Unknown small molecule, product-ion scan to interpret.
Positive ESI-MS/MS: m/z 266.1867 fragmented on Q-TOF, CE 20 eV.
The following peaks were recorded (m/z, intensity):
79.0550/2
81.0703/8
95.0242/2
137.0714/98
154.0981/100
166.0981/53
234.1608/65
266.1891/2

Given [M+H]+, one obtains M = 266.1867 - 1.0073 = 265.1794 Da.
With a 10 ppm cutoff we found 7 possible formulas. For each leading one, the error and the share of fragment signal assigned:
C14H23N3O2 +1.5 ppm, 100%
C9H24ClN7 +4.7 ppm, 47%
C12H28NO3P -4.7 ppm, 97%
C13H28ClNO2 -5.4 ppm, 66%
Top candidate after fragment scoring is C14H23N3O2 at +1.5 ppm with RDBE 5.
Fragment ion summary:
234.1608 C13H20N3O+, loss of methanol (CH4O)
166.0981 C8H12N3O+, loss of C6H12O
154.0981 C7H12N3O+, loss of C7H12O
137.0714 C7H9N2O+, loss of C7H15NO
81.0703 C6H9+, loss of C8H15N3O2
Which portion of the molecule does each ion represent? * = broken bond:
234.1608 *C1(CCNC(=O)c2ccn(C(C)C)n2)CCC1
166.0981 *CNC(=O)c1ccn(C(C)C)n1
154.0981 *NC(=O)c1ccn(C(C)C)n1
137.0714 *C(=O)c1ccn(C(C)C)n1
This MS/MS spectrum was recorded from COC1(CCNC(=O)c2ccn(C(C)C)n2)CCC1, which has the formula C14H23N3O2.
